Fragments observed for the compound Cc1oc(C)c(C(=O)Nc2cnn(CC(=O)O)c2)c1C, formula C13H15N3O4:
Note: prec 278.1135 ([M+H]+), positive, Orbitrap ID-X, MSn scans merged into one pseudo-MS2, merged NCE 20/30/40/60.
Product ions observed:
LOW ABUNDANCE (<5%)	55.0542,65.0385,79.0541,81.0697,93.0698,204.0894
LESS ABUNDANT (5-30%)	41.0386,95.0490,109.0646,111.0804,232.1082,278.1138
ABUNDANT (>30%)	43.0179,67.0541,137.0596
